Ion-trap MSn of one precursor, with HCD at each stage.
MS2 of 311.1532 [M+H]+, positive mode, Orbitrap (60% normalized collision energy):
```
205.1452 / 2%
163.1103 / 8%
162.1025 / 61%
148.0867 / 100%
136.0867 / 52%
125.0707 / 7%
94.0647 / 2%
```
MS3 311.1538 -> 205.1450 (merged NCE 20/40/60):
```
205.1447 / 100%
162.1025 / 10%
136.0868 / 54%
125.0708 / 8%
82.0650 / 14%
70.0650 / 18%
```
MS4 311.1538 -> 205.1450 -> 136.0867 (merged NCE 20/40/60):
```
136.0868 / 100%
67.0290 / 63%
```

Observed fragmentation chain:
C14H23N4O2S+ -(C3H6O2S)-> C11H17N4+ -(C4H7N)-> C7H10N3+
formula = C14H22N4O2S
smiles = Cc1cc(C)nc(N2CC(CN(C)S(=O)(=O)C3CC3)C2)n1
